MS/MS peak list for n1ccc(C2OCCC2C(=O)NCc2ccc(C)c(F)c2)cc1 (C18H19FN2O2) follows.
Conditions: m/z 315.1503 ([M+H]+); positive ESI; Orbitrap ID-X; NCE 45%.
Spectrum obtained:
80.0491:10 | 93.0570:2 | 120.0804:2 | 122.0597:5 | 123.0601:19 | 148.0389:54
148.0753:100 | 315.1509:3
